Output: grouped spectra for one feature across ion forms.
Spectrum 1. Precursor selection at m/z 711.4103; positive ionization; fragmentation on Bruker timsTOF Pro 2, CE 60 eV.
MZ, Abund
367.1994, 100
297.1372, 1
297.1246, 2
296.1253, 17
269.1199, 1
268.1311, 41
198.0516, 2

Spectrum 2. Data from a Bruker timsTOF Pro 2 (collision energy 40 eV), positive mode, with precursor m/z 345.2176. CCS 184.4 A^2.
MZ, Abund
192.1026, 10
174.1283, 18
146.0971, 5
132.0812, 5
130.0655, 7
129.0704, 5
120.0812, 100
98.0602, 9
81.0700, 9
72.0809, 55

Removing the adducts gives 344.2105 from 711.4103 as [2M+Na]+; 344.2103 from 345.2176 as [M+H]+.
{"formula": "C20H28N2O3", "fragments": "from the [M+H]+ precursor, 192.1026 C11H14NO2+, 174.1283 C12H16N+, 120.0812 C8H10N+, 98.0602 C5H8NO+, 72.0809 C4H10N+", "smiles": "CC(OCC1CC1)C(=O)NC(Cc1ccccc1)C(=O)N1CCCC1", "name": "2-(cyclopropylmethoxy)-N-[1-oxo-3-phenyl-1-(pyrrolidin-1-yl)propan-2-yl]propanamide"}
